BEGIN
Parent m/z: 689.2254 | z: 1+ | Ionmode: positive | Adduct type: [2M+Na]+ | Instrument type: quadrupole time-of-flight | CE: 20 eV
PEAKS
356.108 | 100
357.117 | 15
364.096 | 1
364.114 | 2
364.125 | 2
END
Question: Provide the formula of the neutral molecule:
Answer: C18H17F2NO3
